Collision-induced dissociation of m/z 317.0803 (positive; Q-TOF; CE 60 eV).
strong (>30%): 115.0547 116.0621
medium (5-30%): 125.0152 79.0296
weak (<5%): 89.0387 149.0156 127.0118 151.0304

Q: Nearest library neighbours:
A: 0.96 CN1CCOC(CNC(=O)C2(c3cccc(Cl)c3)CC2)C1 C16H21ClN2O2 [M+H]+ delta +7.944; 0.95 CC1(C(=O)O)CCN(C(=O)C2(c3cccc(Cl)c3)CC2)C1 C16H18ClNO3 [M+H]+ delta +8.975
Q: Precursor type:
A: [M+H]+
Q: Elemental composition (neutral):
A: C15H13ClN4O2
Q: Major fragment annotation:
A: 149.0156 C9H6Cl+, 125.0152 C7H6Cl+, 116.0621 C9H8+, 115.0547 C9H7+, 89.0387 C7H5+, 79.0296 C4H3N2+
Q: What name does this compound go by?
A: N2-[2-(3-chlorophenyl)cyclopropyl]pyrazine-2,3-dicarboxamide
Q: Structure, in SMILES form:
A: NC(=O)c1nccnc1C(=O)NC1CC1c1cccc(Cl)c1
